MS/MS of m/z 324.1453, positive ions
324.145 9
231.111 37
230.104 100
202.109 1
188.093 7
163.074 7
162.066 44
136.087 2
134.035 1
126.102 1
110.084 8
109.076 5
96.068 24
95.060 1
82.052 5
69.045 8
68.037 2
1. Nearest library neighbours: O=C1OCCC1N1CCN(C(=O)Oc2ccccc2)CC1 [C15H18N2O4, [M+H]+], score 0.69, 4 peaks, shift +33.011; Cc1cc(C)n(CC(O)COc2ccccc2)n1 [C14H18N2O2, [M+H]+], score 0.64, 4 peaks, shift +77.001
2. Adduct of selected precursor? [M+H]+
3. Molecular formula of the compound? C17H17N5O2
4. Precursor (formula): C17H18N5O2+
5. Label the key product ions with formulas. 231.111 C13H15N2O2+, 230.104 C11H12N5O+, 162.066 C8H8N3O+, 110.084 C6H10N2+, 96.068 C5H8N2+
6. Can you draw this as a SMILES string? N#Cc1nc(COc2ccccc2)oc1NCCCn1ccnc1
7. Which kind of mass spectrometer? Orbitrap ID-X
8. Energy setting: NCE 30%
